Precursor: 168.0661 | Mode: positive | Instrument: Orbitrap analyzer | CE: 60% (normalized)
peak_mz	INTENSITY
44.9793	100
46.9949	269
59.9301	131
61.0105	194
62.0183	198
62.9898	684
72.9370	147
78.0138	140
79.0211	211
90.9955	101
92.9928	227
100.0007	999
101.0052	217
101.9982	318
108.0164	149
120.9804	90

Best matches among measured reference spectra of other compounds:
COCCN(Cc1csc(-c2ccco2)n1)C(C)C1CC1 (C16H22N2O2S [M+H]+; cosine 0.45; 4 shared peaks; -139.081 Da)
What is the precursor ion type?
[M+H]+
Provide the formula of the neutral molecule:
C8H9NO3
Molecular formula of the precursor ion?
C8H10NO3+
